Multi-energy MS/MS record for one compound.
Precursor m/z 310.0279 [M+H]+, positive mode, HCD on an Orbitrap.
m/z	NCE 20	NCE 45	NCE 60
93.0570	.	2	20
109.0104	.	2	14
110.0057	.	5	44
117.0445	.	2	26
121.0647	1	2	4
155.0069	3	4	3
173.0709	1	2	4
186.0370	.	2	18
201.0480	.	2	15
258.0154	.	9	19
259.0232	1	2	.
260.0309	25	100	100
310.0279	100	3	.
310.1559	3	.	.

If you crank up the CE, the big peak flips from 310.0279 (C13H10F2N3S2+) to 260.0309 (C12H10N3S2+).
Fragments: 260.0309 C12H10N3S2+; 258.0154 C12H8N3S2+
Formula: C13H9F2N3S2
Smiles: FC(F)Sc1nnc(-c2cccs2)n1-c1ccccc1
Name: 3-[(difluoromethyl)thio]-4-phenyl-5-(2-thienyl)-4H-1,2,4-triazole
